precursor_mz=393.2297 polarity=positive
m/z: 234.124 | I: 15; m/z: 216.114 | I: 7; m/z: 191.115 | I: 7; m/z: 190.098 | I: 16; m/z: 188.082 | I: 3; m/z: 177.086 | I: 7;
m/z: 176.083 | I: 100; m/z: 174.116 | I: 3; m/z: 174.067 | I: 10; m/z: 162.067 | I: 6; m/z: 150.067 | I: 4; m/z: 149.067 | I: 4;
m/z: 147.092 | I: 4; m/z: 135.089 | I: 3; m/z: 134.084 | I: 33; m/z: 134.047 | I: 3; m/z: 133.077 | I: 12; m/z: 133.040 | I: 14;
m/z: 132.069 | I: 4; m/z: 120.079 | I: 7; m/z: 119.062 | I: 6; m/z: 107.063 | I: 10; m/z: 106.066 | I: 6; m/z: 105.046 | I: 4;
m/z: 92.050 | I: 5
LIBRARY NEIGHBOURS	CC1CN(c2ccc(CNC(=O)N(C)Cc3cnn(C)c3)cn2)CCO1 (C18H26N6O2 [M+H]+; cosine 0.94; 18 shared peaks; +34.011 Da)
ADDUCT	[M+H]+
NEUTRAL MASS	392.2212
CANDIDATE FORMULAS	C16H28N10S (+1.3 ppm), C20H37FO2S2 (+1.3 ppm), C23H28N4O2 (+3.1 ppm), C13H26F2N10O2 (+4.1 ppm), C18H37N2O3PS (-9.8 ppm); 55 CHNOPSFCl formulas within 10 ppm
FORMULA	C23H28N4O2
PRECURSOR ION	C23H29N4O2+
FRAGMENTS	234.124 C12H16N3O2+; 190.098 C10H12N3O+; 176.083 C9H10N3O+; 134.084 C8H10N2+; 133.040 C7H5N2O+
SMILES	CC1CN(c2ccc(CNC(=O)N3CC=C(c4ccccc4)CC3)cn2)CCO1
INSTRUMENT	Bruker timsTOF Pro 2
COLLISION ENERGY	60 eV
